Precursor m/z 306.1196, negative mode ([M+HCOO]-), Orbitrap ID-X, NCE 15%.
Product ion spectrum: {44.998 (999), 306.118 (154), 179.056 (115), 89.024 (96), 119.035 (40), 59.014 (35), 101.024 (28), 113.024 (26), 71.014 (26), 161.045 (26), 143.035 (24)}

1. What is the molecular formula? C11H19NO6
2. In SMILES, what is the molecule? C(C)(OC1OC(CO)C(O)C(O)C1O)C(C)C#N
